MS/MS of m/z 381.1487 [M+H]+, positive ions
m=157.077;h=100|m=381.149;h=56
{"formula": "C21H21ClN4O", "fragments": "157.077 C10H9N2+", "smiles": "O=C(c1ccc(Cl)cc1)N1CCN(Cc2ccn(-c3ccccc3)n2)CC1", "name": "1-(4-chlorobenzoyl)-4-[(1-phenyl-1H-pyrazol-3-yl)methyl]piperazine", "instrument": "Bruker timsTOF Pro 2", "collision_energy": "20 eV", "ccs": "200.6"}
